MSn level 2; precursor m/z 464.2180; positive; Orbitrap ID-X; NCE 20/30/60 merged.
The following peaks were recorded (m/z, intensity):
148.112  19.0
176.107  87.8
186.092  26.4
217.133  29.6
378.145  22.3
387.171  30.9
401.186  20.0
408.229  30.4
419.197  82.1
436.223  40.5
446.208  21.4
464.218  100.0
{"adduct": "[M+H]+", "neutral_mass": "463.2107", "fragments": "436.223 C25H30N3O4+; 419.197 C25H27N2O4+; 176.107 C11H14NO+", "neutral_losses": "CO (carbon monoxide) to 436.223; CH3NO (formamide (or NH3 + CO)) to 419.197", "formula": "C26H29N3O5", "class": "1-benzopyrans", "name": "(-)-Notoamide U", "smiles": "[N+]1([O-])=C2C(O)(CC34NC(=O)C5(CCCN5C3=O)CC4C2(C)C)c2ccc3c(c21)C=CC(C)(C)O3"}
